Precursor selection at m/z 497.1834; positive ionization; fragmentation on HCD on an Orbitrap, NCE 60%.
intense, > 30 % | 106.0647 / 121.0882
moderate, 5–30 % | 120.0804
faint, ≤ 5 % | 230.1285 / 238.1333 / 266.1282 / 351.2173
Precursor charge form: [M+H]+. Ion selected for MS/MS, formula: C25H29N4O5S+. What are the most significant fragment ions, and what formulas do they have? 121.0882 C8H11N+, 120.0804 C8H10N+, 106.0647 C7H8N+. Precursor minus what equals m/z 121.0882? C17H18N3O5S. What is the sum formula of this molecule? C25H28N4O5S. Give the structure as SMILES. CCCc1nn2c(c1-c1ccc(OC)c(S(=O)(=O)Nc3ccc(CC)cc3)c1)NC(=O)CCC2=O.
